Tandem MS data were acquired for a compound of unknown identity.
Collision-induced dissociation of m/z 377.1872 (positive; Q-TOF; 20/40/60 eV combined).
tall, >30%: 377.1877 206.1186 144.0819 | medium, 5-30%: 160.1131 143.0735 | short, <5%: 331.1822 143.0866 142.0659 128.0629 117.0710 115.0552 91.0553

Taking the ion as [M+H]+, the neutral mass is 377.1872 - 1.0073 = 376.1799 Da.
How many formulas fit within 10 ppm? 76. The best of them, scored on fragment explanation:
C20H25FN2O4 +0.2 ppm, 100%
C13H25FN8O2S -1.6 ppm, 99%
C23H24N2O3 +3.3 ppm, 100%
C13H22F2N8O3 +4.3 ppm, 99%
Tie-break: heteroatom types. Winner C23H24N2O3 (+3.3 ppm, RDBE 13); runner-up C20H25FN2O4 needs more element kinds.
Going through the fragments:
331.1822 C22H23N2O+, loss of formic acid (or H2O + CO) (CH2O2)
206.1186 C12H16NO2+, loss of C11H9NO
160.1131 C11H14N+, loss of C12H11NO3
144.0819 C10H10N+, loss of C13H15NO3
143.0735 C10H9N+, loss of C13H16NO3
128.0629 C10H8+, loss of C13H17N2O3
115.0552 C9H7+, loss of C14H18N2O3
With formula C23H24N2O3, the structure that explains the spectrum is [nH]1cc(CC(=O)N2CCC(C(=O)O)(c3ccccc3)CC2)c2ccc(C)cc12.
